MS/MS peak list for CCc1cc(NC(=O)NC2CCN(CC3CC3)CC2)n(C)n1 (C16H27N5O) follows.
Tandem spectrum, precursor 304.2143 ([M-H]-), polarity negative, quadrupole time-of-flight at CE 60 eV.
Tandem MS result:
**s 30-100%** 109.065
**m 5-30%** 94.041	122.073	124.090
**w 0-5%** 107.049
Ion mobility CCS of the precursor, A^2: 191.5
